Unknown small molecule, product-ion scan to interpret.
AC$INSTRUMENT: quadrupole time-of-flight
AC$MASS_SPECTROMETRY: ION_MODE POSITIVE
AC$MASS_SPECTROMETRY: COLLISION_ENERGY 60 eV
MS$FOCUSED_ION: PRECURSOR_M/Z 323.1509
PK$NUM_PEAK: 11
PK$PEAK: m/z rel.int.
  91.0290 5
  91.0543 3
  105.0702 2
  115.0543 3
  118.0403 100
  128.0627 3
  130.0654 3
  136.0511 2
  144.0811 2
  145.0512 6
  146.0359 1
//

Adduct [M+H]+ -> M = 323.1509 - 1.0073 = 322.1436 Da
Accurate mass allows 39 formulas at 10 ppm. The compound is C18H18N4O2 (+2.0 ppm, 12 rings plus double bonds).
Peak-by-peak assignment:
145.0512 C7H5N4+, loss of C11H14O2
128.0627 C10H8+, loss of C8H11N4O2
118.0403 C6H4N3+, loss of C12H15NO2
115.0543 C9H7+, loss of C9H12N4O2
91.0543 C7H7+, loss of C11H12N4O2; benzyl/tropylium
The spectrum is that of 4-{3H-imidazo[4,5-b]pyridine-5-carbonyl}-2-(2-methylphenyl)morpholine, C18H18N4O2, SMILES Cc1ccccc1C1CN(C(=O)c2ccc3nc[nH]c3n2)CCO1.
